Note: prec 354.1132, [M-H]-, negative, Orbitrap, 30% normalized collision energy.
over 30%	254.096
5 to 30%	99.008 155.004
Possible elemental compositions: C15H18F5NO3 (-0.6 ppm), C15H21N3O5S (+0.8 ppm), C15H19ClFN5O2 (-1.8 ppm), C16H23ClN3O2P (-3.3 ppm), C10H22ClF4N5S (-4.5 ppm); 41 CHNOPSFCl formulas within 5 ppm. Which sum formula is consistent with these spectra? C15H21N3O5S. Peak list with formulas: 254.096 C11H16N3O2S-; 155.004 C6H5NO2S-; 99.008 C4H3O3-. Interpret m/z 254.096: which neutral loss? C4H4O3. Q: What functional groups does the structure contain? carboxylic acid; amide; tertiary amine; sulfonamide; benzene ring; piperazine. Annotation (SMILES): CN1CCN(S(=O)(=O)c2ccc(NC(=O)CCC(=O)O)cc2)CC1. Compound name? 4-{4-[(4-methyl-1-piperazinyl)sulfonyl]anilino}-4-oxobutanoic acid.
